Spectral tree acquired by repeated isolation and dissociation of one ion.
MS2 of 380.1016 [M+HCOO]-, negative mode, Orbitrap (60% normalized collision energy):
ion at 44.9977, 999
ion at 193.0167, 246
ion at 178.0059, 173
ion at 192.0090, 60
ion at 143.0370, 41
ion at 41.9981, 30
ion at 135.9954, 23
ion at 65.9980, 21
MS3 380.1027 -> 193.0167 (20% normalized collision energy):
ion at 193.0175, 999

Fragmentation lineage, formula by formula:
C17H19ClN3O5- -(C8H13NO4)-> C9H6ClN2O-
Based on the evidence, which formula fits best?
C16H18ClN3O3
Please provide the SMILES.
O=C(Nc1cc(-c2cccc(Cl)c2)on1)NC1CCC(O)CC1
